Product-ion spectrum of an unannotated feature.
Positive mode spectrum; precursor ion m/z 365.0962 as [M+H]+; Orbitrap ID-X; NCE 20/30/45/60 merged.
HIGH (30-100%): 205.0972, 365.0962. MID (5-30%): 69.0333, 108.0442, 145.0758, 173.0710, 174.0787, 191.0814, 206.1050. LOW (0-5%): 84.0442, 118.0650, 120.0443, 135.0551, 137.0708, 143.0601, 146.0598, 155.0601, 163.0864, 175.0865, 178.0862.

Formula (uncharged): C17H17FN2O4S
Groups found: lactam; methoxy; aniline nitrogen; sulfonamide; benzene ring; aryl fluoride
Predicted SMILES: COc1ccc(NS(=O)(=O)c2ccccc2F)cc1N1CCCC1=O
